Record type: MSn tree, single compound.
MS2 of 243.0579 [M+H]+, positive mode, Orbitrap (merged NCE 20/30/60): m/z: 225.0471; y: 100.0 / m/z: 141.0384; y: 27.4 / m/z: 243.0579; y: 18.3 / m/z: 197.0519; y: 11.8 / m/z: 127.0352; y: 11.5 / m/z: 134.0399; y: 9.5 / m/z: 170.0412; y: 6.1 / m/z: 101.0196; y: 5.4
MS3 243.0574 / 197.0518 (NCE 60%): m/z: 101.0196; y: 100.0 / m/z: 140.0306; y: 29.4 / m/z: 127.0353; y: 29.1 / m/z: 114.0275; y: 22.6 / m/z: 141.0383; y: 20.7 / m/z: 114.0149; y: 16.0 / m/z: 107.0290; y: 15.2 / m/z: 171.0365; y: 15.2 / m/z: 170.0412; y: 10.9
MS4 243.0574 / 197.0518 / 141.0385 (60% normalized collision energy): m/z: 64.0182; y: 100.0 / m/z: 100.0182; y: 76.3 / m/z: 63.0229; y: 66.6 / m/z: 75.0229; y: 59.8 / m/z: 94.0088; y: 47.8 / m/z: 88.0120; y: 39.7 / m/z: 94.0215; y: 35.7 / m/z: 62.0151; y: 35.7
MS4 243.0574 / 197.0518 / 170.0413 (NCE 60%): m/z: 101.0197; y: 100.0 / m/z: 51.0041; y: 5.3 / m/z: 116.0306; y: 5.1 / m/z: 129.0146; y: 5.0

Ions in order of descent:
C10H9F2N2O3+, minus CH2O2 gives C9H7F2N2O+, minus C2H2NO gives C7H5F2N+
C10H9F2N2O3+, minus CH2O2 gives C9H7F2N2O+, minus CHN gives C8H6F2NO+
1. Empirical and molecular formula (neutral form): C10H8F2N2O3
2. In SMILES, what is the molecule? C1(=O)NCCN1c1cc(C(=O)O)c(F)cc1F
